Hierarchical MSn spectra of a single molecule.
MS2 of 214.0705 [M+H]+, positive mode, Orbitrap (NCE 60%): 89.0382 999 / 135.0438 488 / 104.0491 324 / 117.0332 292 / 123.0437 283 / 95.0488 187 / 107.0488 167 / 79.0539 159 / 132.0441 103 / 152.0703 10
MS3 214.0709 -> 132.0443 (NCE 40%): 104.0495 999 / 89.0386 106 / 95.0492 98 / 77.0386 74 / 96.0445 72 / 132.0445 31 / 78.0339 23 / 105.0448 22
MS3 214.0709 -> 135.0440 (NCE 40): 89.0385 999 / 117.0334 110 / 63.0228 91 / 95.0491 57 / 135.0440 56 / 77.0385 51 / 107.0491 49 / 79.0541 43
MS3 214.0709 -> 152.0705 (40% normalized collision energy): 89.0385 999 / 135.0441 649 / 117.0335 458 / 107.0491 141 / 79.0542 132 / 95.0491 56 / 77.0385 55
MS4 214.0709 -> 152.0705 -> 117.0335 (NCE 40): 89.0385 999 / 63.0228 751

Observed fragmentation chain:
C9H12NO5+ -(CH6O4)-> C8H6NO+
C9H12NO5+ -(CH5NO3)-> C8H7O2+
C9H12NO5+ -(CH2O3)-> C8H10NO2+ -(H5NO)-> C8H5O+
Assigned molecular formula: C9H11NO5
Enter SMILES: NC(C(=O)O)C(O)c1ccc(O)c(O)c1
Assigned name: droxidopa
